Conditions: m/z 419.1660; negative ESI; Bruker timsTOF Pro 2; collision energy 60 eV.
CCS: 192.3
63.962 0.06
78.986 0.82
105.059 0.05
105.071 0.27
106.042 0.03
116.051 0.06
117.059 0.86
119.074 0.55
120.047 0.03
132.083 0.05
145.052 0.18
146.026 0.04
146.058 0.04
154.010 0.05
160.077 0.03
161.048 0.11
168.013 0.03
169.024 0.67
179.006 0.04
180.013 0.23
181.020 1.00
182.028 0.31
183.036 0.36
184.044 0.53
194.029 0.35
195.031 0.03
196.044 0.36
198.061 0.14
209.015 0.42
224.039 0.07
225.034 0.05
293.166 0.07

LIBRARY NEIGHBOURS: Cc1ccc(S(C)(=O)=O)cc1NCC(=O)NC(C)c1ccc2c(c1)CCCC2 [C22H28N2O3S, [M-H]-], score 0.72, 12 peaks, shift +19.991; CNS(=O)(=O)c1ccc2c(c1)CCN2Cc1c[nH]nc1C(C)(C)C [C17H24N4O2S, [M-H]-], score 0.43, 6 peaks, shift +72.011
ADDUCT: [M+HCOO]-
FORMULA: C20H26N2O3S
FRAGMENTS: 181.020 C8H7NO2S-, 117.059 C8H7N-, 78.986 CH3O2S-
SMILES: CCc1ccc(C(C)NC(=O)CNc2cc(S(C)(=O)=O)ccc2C)cc1
NAME: N-[1-(4-ethylphenyl)ethyl]-2-[(5-methanesulfonyl-2-methylphenyl)amino]acetamide
